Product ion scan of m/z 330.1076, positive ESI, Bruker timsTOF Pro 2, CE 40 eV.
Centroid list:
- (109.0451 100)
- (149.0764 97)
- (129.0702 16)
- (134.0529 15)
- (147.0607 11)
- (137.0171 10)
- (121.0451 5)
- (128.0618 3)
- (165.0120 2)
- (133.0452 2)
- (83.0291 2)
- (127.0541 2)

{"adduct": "[M+H]+", "neutral_mass": "329.0998", "precursor_ion": "C17H17FN3OS+", "fragments": "149.0764 C10H10F+; 147.0607 C10H8F+; 137.0171 C6H5N2S+; 134.0529 C9H7F+; 129.0702 C10H9+; 121.0451 C8H6F+; 109.0451 C7H6F+", "formula": "C17H16FN3OS", "groups": "amide, benzene ring, imidazole, thiazole, aryl fluoride", "smiles": "O=C(Cc1cn2ccsc2n1)NC(c1ccc(F)cc1)C1CC1"}
